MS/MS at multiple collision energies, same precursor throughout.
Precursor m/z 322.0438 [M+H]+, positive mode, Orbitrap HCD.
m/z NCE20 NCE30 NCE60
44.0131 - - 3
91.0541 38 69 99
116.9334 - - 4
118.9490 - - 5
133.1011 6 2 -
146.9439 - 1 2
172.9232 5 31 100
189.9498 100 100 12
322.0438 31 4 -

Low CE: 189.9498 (C5H5BrNO2+) most intense. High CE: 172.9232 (C5H2BrO2+) most intense.
formula: C15H16BrNO2
smiles: CC(CCc1ccccc1)NC(=O)c1ccc(Br)o1
